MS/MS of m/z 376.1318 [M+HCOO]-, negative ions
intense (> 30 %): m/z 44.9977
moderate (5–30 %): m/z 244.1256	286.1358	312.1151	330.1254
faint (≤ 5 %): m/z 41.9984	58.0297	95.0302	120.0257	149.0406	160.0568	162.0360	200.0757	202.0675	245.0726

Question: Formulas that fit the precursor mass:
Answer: C8H20F2N7O3P (+0.8 ppm), C17H18FN3O3 (+1.1 ppm), C15H20F3N3S (+1.8 ppm), C14H22ClF4NO (+3.0 ppm), C16H23ClFNO3 (-4.4 ppm); 26 CHNOPSFCl formulas within 5 ppm
Question: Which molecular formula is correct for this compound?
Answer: C17H18FN3O3
Question: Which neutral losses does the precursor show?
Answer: CH2O2 (formic acid from the adduct) to 330.1254
Question: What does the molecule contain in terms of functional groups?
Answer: amide; benzene ring; piperazine; aryl fluoride
Question: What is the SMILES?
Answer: CC(=O)N1CCN(C(=O)Cc2cc(-c3ccc(F)cc3)on2)CC1
Question: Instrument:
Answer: Orbitrap ID-X, MSn scans merged into one pseudo-MS2
Question: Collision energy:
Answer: NCE 15/20/40/60 merged
